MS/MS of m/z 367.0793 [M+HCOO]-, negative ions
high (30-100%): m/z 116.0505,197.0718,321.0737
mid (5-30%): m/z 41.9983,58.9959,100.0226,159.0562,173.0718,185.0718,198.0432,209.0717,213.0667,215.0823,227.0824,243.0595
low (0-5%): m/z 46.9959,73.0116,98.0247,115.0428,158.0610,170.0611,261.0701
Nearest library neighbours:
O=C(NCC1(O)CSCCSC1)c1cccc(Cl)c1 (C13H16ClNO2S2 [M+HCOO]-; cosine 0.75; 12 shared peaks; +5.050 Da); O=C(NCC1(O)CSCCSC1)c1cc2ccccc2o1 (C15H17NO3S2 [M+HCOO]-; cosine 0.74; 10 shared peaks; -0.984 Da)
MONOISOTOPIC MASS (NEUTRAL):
322.0810
Possible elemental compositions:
C15H18N2O2S2 (+0.4 ppm), C9H15ClF4N4O2 (-2.7 ppm), C9H21Cl2FN4OS (+4.3 ppm); 43 CHNOPSFCl formulas within 5 ppm
Which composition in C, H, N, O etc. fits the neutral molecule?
C15H18N2O2S2
Give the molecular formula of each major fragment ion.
321.0737 C15H17N2O2S2-, 197.0718 C12H9N2O-, 116.0505 C8H6N-
Informative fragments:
41.9983 = cyanate
What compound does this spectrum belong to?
N-[(6-hydroxy-1,4-dithiepan-6-yl)methyl]-1H-indole-2-carboxamide
Structure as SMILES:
O=C(NCC1(O)CSCCSC1)c1cc2ccccc2[nH]1
MS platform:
Orbitrap ID-X, MSn scans merged into one pseudo-MS2
Collision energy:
NCE 15/20/40/60 merged
